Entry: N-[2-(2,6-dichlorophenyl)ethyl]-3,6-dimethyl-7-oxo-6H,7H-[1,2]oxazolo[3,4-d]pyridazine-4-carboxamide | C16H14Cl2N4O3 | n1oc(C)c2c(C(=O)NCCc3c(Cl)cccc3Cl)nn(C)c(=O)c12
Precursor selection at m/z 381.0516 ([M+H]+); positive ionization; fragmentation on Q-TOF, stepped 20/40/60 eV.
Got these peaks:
         m/z     height %   annotation
     101.039           34        C8H5+
     102.047           52        C8H6+
     137.016           61      C8H6Cl+
     150.031           21    C6H4N3O2+
     164.046           16    C7H6N3O2+
     166.062           19    C7H8N3O2+
     172.993           85     C8H7Cl2+
     194.056           11    C8H8N3O3+
     353.057           13 C15H15Cl2N4O2+
     381.053          100 C16H15Cl2N4O3+
Ion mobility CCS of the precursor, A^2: 181.7
